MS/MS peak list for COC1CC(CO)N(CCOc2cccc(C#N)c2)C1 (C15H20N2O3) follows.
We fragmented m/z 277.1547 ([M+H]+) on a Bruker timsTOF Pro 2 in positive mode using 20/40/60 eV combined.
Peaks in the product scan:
# tall (30-100%)
245.1294 277.1553
# medium (5-30%)
146.0611 201.1031 227.1188 259.1448
# short (0-5%)
80.0502 82.0659 91.0550 102.0350 108.0816 116.0502 118.0661 126.0924 189.1031 219.1135
